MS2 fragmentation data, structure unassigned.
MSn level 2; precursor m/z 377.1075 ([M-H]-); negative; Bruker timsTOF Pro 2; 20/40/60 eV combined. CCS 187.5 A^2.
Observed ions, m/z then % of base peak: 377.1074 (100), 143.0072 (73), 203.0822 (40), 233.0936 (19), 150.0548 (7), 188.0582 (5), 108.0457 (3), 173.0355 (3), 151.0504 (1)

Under [M-H]-, neutral M equals 377.1075 + 1.0073 = 378.1148 Da.
Accurate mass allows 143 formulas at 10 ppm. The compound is C19H20ClFN2O3 (+0.3 ppm, 10 rings plus double bonds).
Assigned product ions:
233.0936 C12H13N2O3-, loss of C7H6ClF
203.0822 C11H11N2O2-, loss of C8H8ClFO
188.0582 C10H8N2O2-, loss of C9H11ClFO
143.0072 C7H5ClF-, loss of C12H14N2O3
108.0457 C6H6NO-, loss of C13H13ClFNO2
Matched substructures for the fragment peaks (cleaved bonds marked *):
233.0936 *C1(NC(=O)c2ccc(=O)n(C)c2)CCOCC1
143.0072 *Cc1ccc(F)cc1Cl
108.0457 *c1ccc(=O)n(C)c1
Our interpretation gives N-{4-[(2-chloro-4-fluorophenyl)methyl]oxan-4-yl}-1-methyl-6-oxo-1,6-dihydropyridine-3-carboxamide (C19H20ClFN2O3): Cn1cc(C(=O)NC2(Cc3ccc(F)cc3Cl)CCOCC2)ccc1=O
